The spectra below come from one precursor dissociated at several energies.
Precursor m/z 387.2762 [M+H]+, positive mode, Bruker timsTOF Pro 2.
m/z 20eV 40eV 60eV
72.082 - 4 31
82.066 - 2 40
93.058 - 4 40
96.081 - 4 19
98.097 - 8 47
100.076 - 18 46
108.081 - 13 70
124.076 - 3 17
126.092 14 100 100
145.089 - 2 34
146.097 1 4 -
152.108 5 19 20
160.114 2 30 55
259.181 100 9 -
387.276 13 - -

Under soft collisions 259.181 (C16H23N2O+) leads; under hard collisions 126.092 (C7H12NO+) leads.
{"fragments": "259.181 C16H23N2O+, 160.114 C11H14N+, 152.108 C9H14NO+, 145.089 C10H11N+, 126.092 C7H12NO+, 124.076 C7H10NO+, 108.081 C7H10N+, 100.076 C5H10NO+", "formula": "C22H34N4O2", "name": "1-[(2-{[1-(oxolan-3-yl)piperidin-4-yl]amino}phenyl)methyl]piperidine-3-carboxamide", "smiles": "NC(=O)C1CCCN(Cc2ccccc2NC2CCN(C3CCOC3)CC2)C1"}
